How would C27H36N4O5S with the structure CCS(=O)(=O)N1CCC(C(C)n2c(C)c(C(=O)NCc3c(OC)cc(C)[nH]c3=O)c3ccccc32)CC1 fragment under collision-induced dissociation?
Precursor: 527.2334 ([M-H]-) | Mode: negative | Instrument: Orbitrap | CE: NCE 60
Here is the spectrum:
**TALL (30-100%)** 173.072 [C10H9N2O-], 130.066 [C9H8N-]
**MEDIUM (5-30%)** 155.061 [C10H7N2-], 138.056 [C7H8NO2-], 123.032 [C6H5NO2-], 93.001 [C2H5O2S-], 63.962 [O2S-], 41.998 [CNO-]
**SHORT (0-5%)** 172.064, 150.056 [C8H8NO2-], 135.032 [C7H5NO2-], 64.970 [HO2S-]
